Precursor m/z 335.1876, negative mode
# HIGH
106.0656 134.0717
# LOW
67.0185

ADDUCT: [M-H]-
CANDIDATE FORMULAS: C20H24N4O (-0.4 ppm), C15H24F4N4 (+3.5 ppm), C17H25FN4O2 (-3.8 ppm); 13 CHNOPSFCl formulas within 5 ppm
FORMULA: C20H24N4O
NAME: 1-(6-cyclopropylpyridazin-3-yl)-N-(3-methylphenyl)piperidine-4-carboxamide
SMILES: Cc1cccc(NC(=O)C2CCN(c3ccc(C4CC4)nn3)CC2)c1
INSTRUMENT: Orbitrap ID-X
COLLISION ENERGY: NCE 60%
